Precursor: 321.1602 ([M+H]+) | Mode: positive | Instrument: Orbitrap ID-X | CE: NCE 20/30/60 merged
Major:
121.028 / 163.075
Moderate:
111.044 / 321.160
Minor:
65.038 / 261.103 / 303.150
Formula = C20H20N2O2
Smiles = Cc1ccc2cccc(NC(=O)c3ccc(OC(C)C)cc3)c2n1
